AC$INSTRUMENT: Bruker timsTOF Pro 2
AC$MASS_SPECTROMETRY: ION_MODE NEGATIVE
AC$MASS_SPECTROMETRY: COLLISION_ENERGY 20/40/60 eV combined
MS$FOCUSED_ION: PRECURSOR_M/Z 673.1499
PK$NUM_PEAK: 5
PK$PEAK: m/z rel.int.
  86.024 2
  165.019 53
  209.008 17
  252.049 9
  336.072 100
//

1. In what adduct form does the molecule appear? [2M-H]-
2. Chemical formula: C16H16FNO4S
3. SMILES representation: Cc1c(C(=O)N2CCOC(CC(=O)O)C2)sc2ccc(F)cc12
